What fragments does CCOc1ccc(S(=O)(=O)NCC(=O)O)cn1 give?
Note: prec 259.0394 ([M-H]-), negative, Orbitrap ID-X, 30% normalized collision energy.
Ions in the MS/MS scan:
[186.0233,100] C7H8NO3S-
[94.0299,37] C5H4NO-
[201.0344,13] C7H9N2O3S-
[259.0400,3] C9H11N2O5S-
[59.0137,2] C2H3O2-
[187.0380,2]
